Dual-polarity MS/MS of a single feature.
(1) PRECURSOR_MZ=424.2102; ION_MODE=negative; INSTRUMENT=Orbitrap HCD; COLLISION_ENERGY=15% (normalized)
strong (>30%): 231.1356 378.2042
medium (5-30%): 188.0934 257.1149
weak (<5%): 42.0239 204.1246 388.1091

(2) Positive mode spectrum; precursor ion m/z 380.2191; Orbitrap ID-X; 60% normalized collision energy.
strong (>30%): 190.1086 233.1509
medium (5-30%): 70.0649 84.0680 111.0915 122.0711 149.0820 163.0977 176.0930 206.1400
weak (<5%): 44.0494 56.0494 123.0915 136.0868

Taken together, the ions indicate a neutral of 379.2120 from 424.2102 as [M+HCOO]-, 379.2118 from 380.2191 as [M+H]+.
{"formula": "C20H25N7O", "fragments": "from the [M+HCOO]- precursor, 378.2042 C20H24N7O-; 257.1149 C12H13N6O-; 231.1356 C11H15N6-; 188.0934 C9H10N5-", "name": "4-{3-ETHYL-[1,2,4]TRIAZOLO[4,3-B]PYRIDAZIN-7-YL}-N-(4-ETHYLPHENYL)PIPERAZINE-1-CARBOXAMIDE", "smiles": "CCc1ccc(NC(=O)N2CCN(c3cnn4c(CC)nnc4c3)CC2)cc1"}
